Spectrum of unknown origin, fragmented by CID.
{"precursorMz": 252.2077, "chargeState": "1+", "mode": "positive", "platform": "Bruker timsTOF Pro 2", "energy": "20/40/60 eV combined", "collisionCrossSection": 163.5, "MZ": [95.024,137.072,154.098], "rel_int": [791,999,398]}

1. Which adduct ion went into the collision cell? [M+H]+
2. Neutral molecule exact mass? 251.1998
3. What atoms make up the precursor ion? C14H26N3O+
4. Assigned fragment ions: 154.098 C7H12N3O+; 137.072 C7H9N2O+; 95.024 C4H3N2O+
5. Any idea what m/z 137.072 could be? C7H9N2O+
6. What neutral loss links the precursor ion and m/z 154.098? C7H14
7. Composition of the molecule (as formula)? C14H25N3O
8. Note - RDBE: 4
9. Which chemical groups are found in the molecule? amide, pyrazole
10. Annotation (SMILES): CC(C)n1ccc(C(=O)NC(C)(C)C(C)(C)C)n1
